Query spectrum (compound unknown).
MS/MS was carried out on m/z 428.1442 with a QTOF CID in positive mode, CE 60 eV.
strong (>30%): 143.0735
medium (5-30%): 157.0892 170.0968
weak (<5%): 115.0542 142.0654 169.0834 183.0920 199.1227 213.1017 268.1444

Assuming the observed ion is [M+H]+, M is 428.1442 - 1.0073 = 427.1369 Da.
Accurate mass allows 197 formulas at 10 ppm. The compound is C22H22FN3O3S (+0.8 ppm, 13 rings plus double bonds).
So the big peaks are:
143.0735 C10H9N+, loss of C12H14FN2O3S
142.0654 C10H8N+, loss of C12H15FN2O3S
Output: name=4-[4-(4-fluorobenzenesulfonyl)-1,4-diazepane-1-carbonyl]-2-methylquinoline; formula=C22H22FN3O3S; smiles=Cc1cc(C(=O)N2CCCN(S(=O)(=O)c3ccc(F)cc3)CC2)c2ccccc2n1
